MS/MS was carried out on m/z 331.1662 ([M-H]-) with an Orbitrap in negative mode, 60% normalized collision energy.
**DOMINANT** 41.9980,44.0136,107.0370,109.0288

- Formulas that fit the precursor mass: C16H26F2N2OS (+0.3 ppm), C18H24N2O4 (-0.4 ppm), C13H27F3N2O2S (-3.2 ppm), C15H25FN2O5 (-3.8 ppm); 20 CHNOPSFCl formulas within 5 ppm
- what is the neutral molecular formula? C18H24N2O4
- Exercise: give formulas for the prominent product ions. 107.0370 C6H5NO-; 44.0136 CH2NO-; 41.9980 CNO-
- What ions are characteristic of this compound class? 41.9980 = cyanate
- Structure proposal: CCCCOc1ccc(NC(=O)NCCC(O)c2ccoc2)cc1
